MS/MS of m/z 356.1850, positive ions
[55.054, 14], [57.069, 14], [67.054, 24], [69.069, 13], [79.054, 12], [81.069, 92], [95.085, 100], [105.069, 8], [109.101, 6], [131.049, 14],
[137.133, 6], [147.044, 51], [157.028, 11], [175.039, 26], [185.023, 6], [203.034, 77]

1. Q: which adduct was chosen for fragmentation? [M+NH4]+
2. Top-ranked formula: C21H22O4
3. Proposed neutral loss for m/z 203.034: C10H19N
4. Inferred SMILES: CC(C)=CCCC(C)=CCOc1c2occc2cc2ccc(=O)oc12
5. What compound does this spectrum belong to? 8-geranyloxypsoralen
6. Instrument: Orbitrap ID-X
7. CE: NCE 60%
